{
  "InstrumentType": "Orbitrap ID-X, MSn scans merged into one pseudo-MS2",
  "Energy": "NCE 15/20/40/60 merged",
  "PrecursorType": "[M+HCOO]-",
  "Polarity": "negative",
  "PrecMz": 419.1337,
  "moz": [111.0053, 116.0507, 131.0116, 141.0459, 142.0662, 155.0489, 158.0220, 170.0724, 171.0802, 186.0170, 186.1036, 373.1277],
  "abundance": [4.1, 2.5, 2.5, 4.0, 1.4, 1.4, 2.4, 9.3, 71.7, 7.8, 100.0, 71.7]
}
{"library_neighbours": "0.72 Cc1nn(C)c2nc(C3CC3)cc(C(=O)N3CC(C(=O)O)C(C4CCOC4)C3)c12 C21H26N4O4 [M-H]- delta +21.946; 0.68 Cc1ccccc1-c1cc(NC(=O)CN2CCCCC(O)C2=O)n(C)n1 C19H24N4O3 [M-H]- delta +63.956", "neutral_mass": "374.1354", "formula": "C19H17F3N4O", "smiles": "Cc1nn(C)c(NC(=O)NCc2cc(F)c(F)c(F)c2)c1-c1ccccc1"}
